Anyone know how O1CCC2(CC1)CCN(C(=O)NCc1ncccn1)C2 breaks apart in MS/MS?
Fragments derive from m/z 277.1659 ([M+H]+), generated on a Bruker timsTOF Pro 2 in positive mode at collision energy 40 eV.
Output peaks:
over 30%: 93.0452	136.0509	138.0917	142.1230
5 to 30%: 77.0391	79.0547	81.0704	91.0547	95.0860	96.0824	105.0702	107.0860	109.0651	150.0918	168.1024
up to 5%: 122.0967
Ion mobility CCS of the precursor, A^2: 167.4
